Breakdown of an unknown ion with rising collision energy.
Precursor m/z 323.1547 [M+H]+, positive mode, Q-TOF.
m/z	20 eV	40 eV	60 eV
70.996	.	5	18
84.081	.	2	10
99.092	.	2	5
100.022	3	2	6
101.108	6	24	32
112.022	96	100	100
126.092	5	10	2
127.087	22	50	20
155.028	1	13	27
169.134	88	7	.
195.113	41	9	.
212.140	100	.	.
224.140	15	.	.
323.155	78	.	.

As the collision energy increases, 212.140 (C10H18N3O2+) gives way to 112.022 (C5H6NS+) as the dominant ion.
Question: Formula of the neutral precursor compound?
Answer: C15H22N4O2S
Question: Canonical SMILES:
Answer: Cc1ncc(CNC(=O)N2CCCN(C(=O)C3CC3)CC2)s1
Question: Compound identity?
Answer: 4-cyclopropanecarbonyl-N-[(2-methyl-1,3-thiazol-5-yl)methyl]-1,4-diazepane-1-carboxamide
